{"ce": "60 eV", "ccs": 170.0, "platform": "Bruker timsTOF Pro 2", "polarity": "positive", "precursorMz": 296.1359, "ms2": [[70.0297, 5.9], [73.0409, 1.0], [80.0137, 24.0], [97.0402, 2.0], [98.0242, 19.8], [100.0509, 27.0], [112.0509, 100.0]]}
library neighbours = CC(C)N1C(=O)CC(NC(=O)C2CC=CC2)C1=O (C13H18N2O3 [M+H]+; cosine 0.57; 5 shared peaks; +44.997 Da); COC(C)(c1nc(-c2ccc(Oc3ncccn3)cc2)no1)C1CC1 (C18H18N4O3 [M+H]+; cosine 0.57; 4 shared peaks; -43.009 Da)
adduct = [M+H]+
formula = C12H17N5O4
fragments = 112.0509 C4H6N3O+; 100.0509 C3H6N3O+; 80.0137 C4H2NO+
name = N-[2,5-dioxo-1-(propan-2-yl)pyrrolidin-3-yl]-2-(4-methyl-5-oxo-4,5-dihydro-1H-1,2,4-triazol-1-yl)acetamide
smiles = CC(C)N1C(=O)CC(NC(=O)Cn2ncn(C)c2=O)C1=O
